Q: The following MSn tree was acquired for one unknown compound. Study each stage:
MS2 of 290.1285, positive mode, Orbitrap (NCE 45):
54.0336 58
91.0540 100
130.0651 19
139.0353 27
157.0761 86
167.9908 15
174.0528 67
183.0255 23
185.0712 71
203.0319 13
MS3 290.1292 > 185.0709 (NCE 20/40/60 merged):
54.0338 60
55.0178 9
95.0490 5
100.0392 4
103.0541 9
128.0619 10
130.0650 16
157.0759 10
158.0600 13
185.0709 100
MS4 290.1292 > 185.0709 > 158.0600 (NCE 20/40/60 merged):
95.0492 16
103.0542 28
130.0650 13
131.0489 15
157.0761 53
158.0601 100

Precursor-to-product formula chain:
C18H16N3O+ -(C7H7N)-> C11H9N2O+ -(CHN)-> C10H8NO+
Ionization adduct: [M+H]+. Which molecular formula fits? C18H15N3O. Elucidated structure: O=C(NCc1ccccc1)c1cnnc(-c2ccccc2)c1.
